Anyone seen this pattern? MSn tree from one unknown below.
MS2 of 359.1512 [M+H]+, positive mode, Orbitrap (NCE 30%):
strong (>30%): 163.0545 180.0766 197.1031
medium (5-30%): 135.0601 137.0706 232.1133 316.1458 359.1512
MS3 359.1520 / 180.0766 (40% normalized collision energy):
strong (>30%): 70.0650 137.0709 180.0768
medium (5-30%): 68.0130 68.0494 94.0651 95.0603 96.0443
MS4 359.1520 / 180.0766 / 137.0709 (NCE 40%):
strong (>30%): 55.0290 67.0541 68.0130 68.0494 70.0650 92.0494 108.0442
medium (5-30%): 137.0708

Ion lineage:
C18H20FN4O3+, minus C10H10FNO gives C8H10N3O2+, minus CHNO gives C7H9N2O+
{"formula": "C18H19FN4O3", "smiles": "O=C(CC=Cc1ccccc1F)NC1CCN(c2cc(=O)[nH]c(=O)[nH]2)C1"}
